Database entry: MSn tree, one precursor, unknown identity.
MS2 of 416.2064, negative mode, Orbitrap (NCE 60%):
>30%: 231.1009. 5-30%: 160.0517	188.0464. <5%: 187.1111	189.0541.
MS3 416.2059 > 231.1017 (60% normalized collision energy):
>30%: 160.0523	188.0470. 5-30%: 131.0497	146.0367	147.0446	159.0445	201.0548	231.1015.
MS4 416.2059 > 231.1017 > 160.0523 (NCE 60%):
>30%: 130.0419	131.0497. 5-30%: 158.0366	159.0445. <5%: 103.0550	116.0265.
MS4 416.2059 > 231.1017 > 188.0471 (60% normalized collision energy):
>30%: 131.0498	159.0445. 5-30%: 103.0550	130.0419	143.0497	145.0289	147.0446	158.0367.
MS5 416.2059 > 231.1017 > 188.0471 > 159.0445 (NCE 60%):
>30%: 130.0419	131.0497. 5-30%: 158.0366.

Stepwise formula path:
C23H30NO6- -(C9H15NO3)-> C14H15O3- -(C4H7O)-> C10H8O2-
C23H30NO6- -(C9H15NO3)-> C14H15O3- -(C3H7)-> C11H8O3- -(CHO)-> C10H7O2-
Adduct: [M-H]-
Formula: C23H31NO6
Name: EiM07-16987
Smiles: CCCCc1cc(=O)oc2c(C)c(OC(C)C(=O)NC(CC(C)C)C(=O)O)ccc12
